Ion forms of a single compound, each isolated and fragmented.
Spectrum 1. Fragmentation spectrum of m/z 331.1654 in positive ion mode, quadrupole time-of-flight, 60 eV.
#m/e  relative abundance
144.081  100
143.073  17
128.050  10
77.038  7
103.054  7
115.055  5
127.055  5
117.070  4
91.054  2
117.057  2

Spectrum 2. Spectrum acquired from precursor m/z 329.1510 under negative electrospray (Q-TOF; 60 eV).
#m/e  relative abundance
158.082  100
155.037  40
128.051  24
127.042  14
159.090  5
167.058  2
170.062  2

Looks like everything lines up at 330.1581 from 331.1654 as [M+H]+, 330.1583 from 329.1510 as [M-H]- neutral.
{"formula": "C18H22N2O4", "fragments": "from the [M-H]- precursor, 159.090 C7H13NO3-, 158.082 C7H12NO3-, 128.051 C9H6N-, 127.042 C6H7O3-", "smiles": "Cn1cc(CC(=O)N(CC(=O)O)C2CCOCC2)c2ccccc21"}
